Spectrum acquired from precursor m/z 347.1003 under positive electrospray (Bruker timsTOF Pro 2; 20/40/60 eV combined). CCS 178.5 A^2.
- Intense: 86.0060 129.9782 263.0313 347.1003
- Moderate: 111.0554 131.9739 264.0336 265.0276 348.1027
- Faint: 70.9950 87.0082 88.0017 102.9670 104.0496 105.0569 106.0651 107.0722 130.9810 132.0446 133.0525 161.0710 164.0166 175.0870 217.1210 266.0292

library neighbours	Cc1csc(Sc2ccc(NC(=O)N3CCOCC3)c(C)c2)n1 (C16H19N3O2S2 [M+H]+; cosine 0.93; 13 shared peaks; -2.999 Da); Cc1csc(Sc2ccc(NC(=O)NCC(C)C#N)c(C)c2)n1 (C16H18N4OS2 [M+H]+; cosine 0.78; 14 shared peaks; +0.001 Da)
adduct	[M+H]+
formula	C16H18N4OS2
fragments	263.0313 C12H11N2OS2+; 129.9782 C4H4NS2+; 111.0554 C5H7N2O+; 104.0496 C7H6N+; 86.0060 C3H4NS+
groups	nitrile; urea; benzene ring; thiazole
smiles	n1c(C)csc1Sc1ccc(NC(=O)N(C)CCC#N)c(C)c1
name	3-(2-cyanoethyl)-3-methyl-1-{2-methyl-4-[(4-methyl-1,3-thiazol-2-yl)sulfanyl]phenyl}urea
